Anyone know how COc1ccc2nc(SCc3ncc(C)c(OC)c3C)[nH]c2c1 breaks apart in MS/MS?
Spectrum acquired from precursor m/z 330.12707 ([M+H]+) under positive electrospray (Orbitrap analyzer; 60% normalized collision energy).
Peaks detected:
> 30 %: 93.06956, 120.08053, 136.07552, 149.07086, 182.06363 | 5–30 %: 95.04884, 134.04727, 150.09125
